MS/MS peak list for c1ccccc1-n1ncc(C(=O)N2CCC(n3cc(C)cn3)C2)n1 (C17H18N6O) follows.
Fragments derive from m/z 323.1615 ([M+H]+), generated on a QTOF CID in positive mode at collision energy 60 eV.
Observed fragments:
(172.0512,100);
(117.0453,66);
(116.0500,38);
(89.0391,33);
(90.0356,14);
(77.0391,11);
(145.0407,2)
CCS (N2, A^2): 179.7
